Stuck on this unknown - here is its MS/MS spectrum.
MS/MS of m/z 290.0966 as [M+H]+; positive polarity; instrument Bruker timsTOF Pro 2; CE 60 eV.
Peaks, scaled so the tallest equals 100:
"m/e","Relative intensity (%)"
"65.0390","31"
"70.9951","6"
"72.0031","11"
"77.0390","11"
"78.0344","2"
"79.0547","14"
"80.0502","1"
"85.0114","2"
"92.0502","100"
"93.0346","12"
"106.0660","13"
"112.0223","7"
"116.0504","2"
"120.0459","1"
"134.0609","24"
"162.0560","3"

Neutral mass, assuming [M+H]+: 290.0966 - 1.0073 = 289.0893 Da.
Taking C14H15N3O2S from the 39 candidates at 10 ppm (+2.9 ppm error, RDBE 9).
Key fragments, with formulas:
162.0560 C9H8NO2+, loss of C5H8N2S
134.0609 C8H8NO+, loss of C6H8N2OS
112.0223 C5H6NS+, loss of C9H10N2O2
106.0660 C7H8N+, loss of C7H8N2O2S
92.0502 C6H6N+, loss of C8H10N2O2S
79.0547 C6H7+, loss of C8H9N3O2S
77.0390 C6H5+, loss of C8H11N3O2S; phenyl
Give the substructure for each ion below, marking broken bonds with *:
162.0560 *C(=O)c1cccc(NC(C)=O)c1
134.0609 *c1cccc(NC(C)=O)c1
112.0223 *Cc1nc(C)cs1
92.0502 *Nc1cccc(*)c1
This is 3-acetamido-N-[(4-methyl-1,3-thiazol-2-yl)methyl]benzamide (C14H15N3O2S): c1ccc(C(=O)NCc2nc(C)cs2)cc1NC(C)=O
